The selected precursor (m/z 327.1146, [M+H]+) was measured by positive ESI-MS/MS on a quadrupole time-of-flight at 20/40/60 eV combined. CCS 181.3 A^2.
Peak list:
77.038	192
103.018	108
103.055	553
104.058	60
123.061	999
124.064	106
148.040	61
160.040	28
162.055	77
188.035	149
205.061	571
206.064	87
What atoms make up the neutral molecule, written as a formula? C18H15FN2O3
Compound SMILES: c1c(F)cccc1C(C)NC(=O)c1ccc2c(c1)C(=O)N(C)C2=O
